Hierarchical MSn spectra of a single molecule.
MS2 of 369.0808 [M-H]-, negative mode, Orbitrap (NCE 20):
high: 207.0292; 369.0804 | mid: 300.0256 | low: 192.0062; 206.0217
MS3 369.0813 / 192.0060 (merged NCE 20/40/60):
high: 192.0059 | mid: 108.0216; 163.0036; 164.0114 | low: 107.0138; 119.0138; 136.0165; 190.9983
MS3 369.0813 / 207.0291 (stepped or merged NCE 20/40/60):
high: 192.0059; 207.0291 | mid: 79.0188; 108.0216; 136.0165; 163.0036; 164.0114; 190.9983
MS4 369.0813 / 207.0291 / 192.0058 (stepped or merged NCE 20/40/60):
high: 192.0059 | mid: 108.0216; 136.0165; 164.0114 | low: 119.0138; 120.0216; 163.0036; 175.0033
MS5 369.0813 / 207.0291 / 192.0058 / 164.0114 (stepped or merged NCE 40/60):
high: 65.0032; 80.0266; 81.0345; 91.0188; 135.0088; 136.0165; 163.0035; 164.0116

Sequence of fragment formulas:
C16H17O10-, minus C7H13O5 gives C9H4O5-
C16H17O10-, minus C6H10O5 gives C10H7O5-, minus CH3 gives C9H4O5-, minus CO gives C8H4O4-
1. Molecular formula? C16H18O10
2. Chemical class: Coumarins and derivatives / Coumarin glycosides
3. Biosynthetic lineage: Shikimates and Phenylpropanoids / Coumarins / Simple coumarins
4. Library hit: Fraxin
5. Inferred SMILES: C1(Oc2c(O)c(OC)cc3ccc(=O)oc23)OC(CO)C(O)C(O)C1O
6. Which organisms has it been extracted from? Fraxinus ornus, Fraxinus longicuspis and others
